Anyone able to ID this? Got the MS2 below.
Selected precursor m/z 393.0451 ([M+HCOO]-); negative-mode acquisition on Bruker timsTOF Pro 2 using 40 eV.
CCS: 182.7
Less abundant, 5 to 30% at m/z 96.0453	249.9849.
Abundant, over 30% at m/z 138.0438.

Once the [M+HCOO]- adduct is accounted for, M = 393.0451 - 44.9982 = 348.0469 Da.
Elemental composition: C16H17BrN2O2, -1.3 ppm, RDBE 9.
Which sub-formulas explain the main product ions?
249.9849 C11H9BrNO-, loss of C6H9NO3
138.0438 C6H6N2O2-, loss of C11H12BrO2
96.0453 C5H6NO-, loss of C12H12BrNO3
Which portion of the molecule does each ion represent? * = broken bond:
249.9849 *C(=O)NC1(c2ccc(Br)cc2)CCC1
138.0438 *NC(=O)Cc1cc(C)on1
96.0453 *Cc1cc(C)on1
Assigned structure Cc1cc(CC(=O)NC2(c3ccc(Br)cc3)CCC2)no1; molecular formula C16H17BrN2O2.
